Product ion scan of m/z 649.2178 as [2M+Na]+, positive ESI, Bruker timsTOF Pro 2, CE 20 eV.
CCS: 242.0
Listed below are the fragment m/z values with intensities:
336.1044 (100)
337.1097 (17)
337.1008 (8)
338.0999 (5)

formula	C15H20FNO3S
